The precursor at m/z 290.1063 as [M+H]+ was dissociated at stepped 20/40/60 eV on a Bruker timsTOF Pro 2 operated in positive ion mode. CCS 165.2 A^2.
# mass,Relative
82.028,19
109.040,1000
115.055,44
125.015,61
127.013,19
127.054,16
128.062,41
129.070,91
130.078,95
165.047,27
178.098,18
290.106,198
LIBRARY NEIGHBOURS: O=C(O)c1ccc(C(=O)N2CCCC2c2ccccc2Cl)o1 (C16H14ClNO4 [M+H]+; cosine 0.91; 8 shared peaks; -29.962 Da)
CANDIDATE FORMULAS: C8H15F4N5S (+2.1 ppm), C13H15N5OS (-2.4 ppm), C15H16ClN3O (+2.9 ppm), C9H17F2NO7 (+5.9 ppm); 34 CHNOPSFCl formulas within 10 ppm
FORMULA: C15H16ClN3O
SMILES: Cn1cc(C(=O)N2CCCC2c2ccc(Cl)cc2)cn1
